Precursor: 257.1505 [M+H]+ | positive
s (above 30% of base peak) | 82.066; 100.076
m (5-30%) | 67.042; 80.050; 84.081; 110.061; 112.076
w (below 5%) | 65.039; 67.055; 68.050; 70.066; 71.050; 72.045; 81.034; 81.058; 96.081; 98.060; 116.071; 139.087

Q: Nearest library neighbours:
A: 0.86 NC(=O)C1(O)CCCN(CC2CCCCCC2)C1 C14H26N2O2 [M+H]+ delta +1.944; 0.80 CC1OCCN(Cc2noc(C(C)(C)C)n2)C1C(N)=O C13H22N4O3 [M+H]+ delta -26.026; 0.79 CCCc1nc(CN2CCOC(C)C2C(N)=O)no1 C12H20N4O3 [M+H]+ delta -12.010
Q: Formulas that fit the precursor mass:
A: C12H20N2O4 (+3.6 ppm), C10H22F2N2OS (+4.4 ppm), C13H21FN2S (+8.9 ppm); 10 CHNOPSFCl formulas within 10 ppm
Q: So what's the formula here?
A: C12H20N2O4
Q: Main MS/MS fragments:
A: 112.076 C6H10NO+; 100.076 C5H10NO+; 82.066 C5H8N+
Q: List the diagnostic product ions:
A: 84.081 = tetrahydropyridinium (piperidine type)
Q: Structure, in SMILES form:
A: NC(=O)C1(O)CCCN(C(=O)COCC2CC2)C1
Q: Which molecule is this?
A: 1-[2-(cyclopropylmethoxy)acetyl]-3-hydroxypiperidine-3-carboxamide
Q: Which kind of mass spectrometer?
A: Bruker timsTOF Pro 2
Q: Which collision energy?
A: 60 eV
